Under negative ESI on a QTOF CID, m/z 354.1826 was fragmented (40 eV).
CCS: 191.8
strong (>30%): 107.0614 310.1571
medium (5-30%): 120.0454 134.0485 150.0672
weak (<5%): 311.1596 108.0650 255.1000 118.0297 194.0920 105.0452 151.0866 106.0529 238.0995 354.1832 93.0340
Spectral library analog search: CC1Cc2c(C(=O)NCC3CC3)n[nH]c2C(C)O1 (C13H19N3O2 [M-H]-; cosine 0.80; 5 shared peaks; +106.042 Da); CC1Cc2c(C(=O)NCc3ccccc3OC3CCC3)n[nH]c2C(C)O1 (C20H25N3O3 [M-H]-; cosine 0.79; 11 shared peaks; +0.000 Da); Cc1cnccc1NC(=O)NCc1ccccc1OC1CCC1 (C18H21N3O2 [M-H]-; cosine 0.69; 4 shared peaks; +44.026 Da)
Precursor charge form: [M-H]-
What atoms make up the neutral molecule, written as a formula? C20H25N3O3
Assign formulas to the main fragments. 310.1571 C18H20N3O2-; 150.0672 C7H8N3O-; 134.0485 C7H6N2O-; 120.0454 C7H6NO-; 107.0614 C6H7N2-
Tentative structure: CC1Cc2c(C(=O)NCc3ccccc3OCC3CC3)n[nH]c2C(C)O1
